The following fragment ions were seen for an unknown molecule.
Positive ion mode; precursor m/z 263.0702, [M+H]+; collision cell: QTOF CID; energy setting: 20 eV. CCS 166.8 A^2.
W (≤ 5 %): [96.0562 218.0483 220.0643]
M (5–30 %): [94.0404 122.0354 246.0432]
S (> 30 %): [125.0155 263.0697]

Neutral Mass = 262.0621
Neutral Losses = H3N (ammonia) to 246.0432
Diagnostic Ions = 125.0155 = chlorobenzyl
Formula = C12H11ClN4O
Rdbe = 9
Smiles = Nc1nccnc1C(=O)NCc1cccc(Cl)c1
